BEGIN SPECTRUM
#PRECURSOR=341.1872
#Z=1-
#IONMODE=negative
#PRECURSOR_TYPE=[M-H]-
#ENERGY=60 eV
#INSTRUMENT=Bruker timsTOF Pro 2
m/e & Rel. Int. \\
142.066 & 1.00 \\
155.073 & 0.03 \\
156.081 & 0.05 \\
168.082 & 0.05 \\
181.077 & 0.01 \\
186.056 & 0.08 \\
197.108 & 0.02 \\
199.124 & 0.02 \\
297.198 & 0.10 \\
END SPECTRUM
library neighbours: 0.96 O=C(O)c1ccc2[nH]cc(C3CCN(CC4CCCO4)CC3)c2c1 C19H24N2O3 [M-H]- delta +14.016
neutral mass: 342.1943
candidate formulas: C20H26N2O3 (+0.4 ppm), C15H26F4N2O2 (+4.2 ppm), C18H23FN6 (-6.9 ppm), C16H22N8O (+8.2 ppm); 38 CHNOPSFCl formulas within 10 ppm
formula: C20H26N2O3
groups: carboxylic acid, tertiary amine, benzene ring, indole, piperidine
smiles: O=C(O)c1ccc2[nH]cc(C3CCN(CC4CCCOC4)CC3)c2c1
name: 3-{1-[(oxan-3-yl)methyl]piperidin-4-yl}-1H-indole-5-carboxylic acid
